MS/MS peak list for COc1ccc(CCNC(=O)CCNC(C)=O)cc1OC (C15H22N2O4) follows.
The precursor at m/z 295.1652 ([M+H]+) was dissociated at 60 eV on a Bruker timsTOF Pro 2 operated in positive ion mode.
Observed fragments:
77.0390 / 49 (C6H5+); 79.0546 / 48 (C6H7+); 91.0546 / 59 (C7H7+); 103.0555 / 61 (C8H7+); 105.0707 / 56 (C8H9+); 107.0497 / 64 (C7H7O+); 119.0498 / 55 (C8H7O+); 121.0653 / 61 (C8H9O+); 134.0734 / 91 (C9H10O+); 135.0446 / 93 (C8H7O2+); 150.0681 / 100 (C9H10O2+); 165.0919 / 61 (C10H13O2+)
Ion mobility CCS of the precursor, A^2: 162.9
